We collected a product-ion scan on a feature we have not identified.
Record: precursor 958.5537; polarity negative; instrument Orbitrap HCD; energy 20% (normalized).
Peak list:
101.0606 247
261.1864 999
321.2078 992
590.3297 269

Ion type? [M+HCOO]-. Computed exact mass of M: 913.5551. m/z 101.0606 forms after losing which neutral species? C47H71NO13. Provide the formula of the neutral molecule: C51H79NO13. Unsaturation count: 13. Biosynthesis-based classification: Polyketides; Macrolides; Ascomycins and Rapamycins. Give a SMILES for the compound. COC1CC2CCC(C)C(O)(O2)C(=O)C(=O)N2CCCCC2C(=O)OC(C(C)CC2CCC(O)C(OC)C2)CC(=O)C(C)C=C(C)C(O)C(OC)C(=O)C(C)CC(C)C=CC=CC=C1C. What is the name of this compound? Rapamycin. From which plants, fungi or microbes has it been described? Streptomyces hygroscopicus, Streptomyces rapamycinicus, Streptomyces iranensis.
